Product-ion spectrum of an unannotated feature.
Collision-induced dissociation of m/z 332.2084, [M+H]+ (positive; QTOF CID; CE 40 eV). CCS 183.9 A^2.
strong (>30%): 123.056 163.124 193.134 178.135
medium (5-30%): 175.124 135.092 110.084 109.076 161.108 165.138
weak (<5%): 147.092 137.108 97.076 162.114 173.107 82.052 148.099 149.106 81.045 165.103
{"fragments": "193.134 C11H17N2O+; 178.135 C10H16N3+; 175.124 C11H15N2+; 163.124 C10H15N2+; 135.092 C8H11N2+; 123.056 C6H7N2O+; 110.084 C6H10N2+; 109.076 C6H9N2+", "formula": "C17H25N5O2", "rdbe": "8", "groups": "amide, imidazole, pyrazole", "smiles": "CCn1ccnc1C(NC(=O)c1cn(C)nc1C)C1CCOCC1"}
